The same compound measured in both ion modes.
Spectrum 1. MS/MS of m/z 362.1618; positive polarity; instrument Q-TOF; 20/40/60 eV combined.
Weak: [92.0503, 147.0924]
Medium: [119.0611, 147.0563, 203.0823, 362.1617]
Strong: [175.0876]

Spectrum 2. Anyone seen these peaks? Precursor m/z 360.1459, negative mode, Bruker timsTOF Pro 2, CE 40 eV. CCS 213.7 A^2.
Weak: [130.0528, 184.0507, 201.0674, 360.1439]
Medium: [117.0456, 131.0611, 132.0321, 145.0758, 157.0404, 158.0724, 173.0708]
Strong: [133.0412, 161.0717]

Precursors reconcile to 361.1545 from 362.1618 as [M+H]+, 361.1532 from 360.1459 as [M-H]-.
FORMULA: C20H19N5O2
FRAGMENTS: from the [M+H]+ precursor, 203.0823 C11H11N2O2+, 175.0876 C10H11N2O+, 147.0563 C8H7N2O+, 119.0611 C7H7N2+
SMILES: c1ccnn1-c1cccc(NC(=O)Cn2c(=O)n(CC)c3ccccc32)c1
